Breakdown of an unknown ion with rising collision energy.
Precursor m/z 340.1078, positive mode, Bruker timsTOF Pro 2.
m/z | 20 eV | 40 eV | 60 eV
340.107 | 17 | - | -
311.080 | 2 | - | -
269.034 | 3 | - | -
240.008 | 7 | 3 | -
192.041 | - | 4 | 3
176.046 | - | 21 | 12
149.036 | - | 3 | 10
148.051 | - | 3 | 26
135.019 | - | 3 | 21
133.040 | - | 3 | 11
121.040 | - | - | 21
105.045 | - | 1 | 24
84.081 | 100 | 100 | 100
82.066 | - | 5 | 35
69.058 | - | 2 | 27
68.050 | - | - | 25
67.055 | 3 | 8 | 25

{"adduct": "[M+H]+", "formula": "C13H17N5O4S", "smiles": "c12cc(S(=O)(=O)NC(CN)C3CC3)cnc1n(C)c(=O)[nH]c2=O"}
